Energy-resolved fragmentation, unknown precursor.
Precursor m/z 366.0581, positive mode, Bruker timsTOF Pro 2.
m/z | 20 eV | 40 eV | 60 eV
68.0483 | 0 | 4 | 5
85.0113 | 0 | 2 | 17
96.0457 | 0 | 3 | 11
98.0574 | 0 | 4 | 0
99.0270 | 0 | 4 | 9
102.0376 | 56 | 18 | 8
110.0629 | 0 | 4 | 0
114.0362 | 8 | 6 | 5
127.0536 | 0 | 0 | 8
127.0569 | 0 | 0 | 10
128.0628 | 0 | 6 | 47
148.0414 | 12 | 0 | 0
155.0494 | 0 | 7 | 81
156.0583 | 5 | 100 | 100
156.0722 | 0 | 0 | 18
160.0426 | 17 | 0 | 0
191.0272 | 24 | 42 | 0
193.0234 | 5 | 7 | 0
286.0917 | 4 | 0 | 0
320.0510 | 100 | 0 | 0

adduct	[M+H]+
fragments	320.0510 C16H15ClNO2S+; 191.0272 C11H8ClO+; 160.0426 C6H10NO2S+; 155.0494 C11H7O+; 128.0628 C10H8+; 102.0376 C4H8NS+; 96.0457 C5H6NO+; 85.0113 C4H5S+
formula	C17H16ClNO4S
smiles	c1cc(OCC(=O)NC2(C(=O)O)CCSC2)c2ccccc2c1Cl
